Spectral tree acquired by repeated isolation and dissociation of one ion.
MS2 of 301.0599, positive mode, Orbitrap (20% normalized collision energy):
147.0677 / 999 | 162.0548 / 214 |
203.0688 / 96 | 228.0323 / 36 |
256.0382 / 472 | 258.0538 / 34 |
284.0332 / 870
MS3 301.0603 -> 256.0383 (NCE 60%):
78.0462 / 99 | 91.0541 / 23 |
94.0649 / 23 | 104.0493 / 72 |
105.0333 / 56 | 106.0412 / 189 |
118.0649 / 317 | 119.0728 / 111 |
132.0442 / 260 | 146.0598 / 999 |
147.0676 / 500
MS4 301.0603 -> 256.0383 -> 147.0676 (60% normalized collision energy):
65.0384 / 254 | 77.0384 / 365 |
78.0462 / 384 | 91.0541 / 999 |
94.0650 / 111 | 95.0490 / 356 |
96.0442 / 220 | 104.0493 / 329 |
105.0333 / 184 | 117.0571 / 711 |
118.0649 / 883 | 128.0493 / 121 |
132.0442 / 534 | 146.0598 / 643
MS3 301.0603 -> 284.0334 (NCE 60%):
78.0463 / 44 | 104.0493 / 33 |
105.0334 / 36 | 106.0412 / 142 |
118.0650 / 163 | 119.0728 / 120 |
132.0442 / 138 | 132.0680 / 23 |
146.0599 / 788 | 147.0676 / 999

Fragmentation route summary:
C10H13N4O5S+ -(CH3NO)-> C9H10N3O4S+ -(HN2O3S)-> C9H9NO+
C10H13N4O5S+ -(H3N)-> C10H10N3O5S+
Adduct	[M+H]+
Formula	C10H12N4O5S
Class	Indoles and derivatives
Name	Carbazochrome sulfonic acid
Smiles	O=S(=O)(O)C1Cc2cc(N=NC(N)=O)c(O)cc2N1C
